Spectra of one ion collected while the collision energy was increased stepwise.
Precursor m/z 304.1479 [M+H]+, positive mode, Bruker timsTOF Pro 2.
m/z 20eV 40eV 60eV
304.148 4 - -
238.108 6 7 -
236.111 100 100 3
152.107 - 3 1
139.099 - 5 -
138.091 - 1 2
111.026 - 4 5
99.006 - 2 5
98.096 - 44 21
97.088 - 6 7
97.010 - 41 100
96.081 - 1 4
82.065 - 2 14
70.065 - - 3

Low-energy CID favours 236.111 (C13H18NOS+), whereas high-energy CID favours 97.010 (C5H5S+).
FRAGMENTS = 236.111 C13H18NOS+, 98.096 C6H12N+, 97.010 C5H5S+, 82.065 C5H8N+
FORMULA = C16H21N3OS
SMILES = O=C(CCc1ccsc1)N1CCCCC1Cn1cccn1
